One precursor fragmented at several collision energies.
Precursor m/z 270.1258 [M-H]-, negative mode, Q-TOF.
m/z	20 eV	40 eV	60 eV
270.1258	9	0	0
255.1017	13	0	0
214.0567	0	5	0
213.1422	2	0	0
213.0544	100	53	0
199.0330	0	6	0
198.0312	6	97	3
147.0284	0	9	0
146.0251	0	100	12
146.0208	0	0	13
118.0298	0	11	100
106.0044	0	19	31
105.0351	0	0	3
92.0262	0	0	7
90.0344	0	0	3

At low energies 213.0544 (C11H7N3O2-) dominates the spectrum; 118.0298 (C7H4NO-) does so at high energies.
{"fragments": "255.1017 C14H13N3O2-; 213.0544 C11H7N3O2-; 198.0312 C10H4N3O2-; 118.0298 C7H4NO-; 106.0044 C4N3O-", "formula": "C15H17N3O2", "smiles": "COc1ccc(-c2nc(C#N)c(NCC(C)C)o2)cc1"}
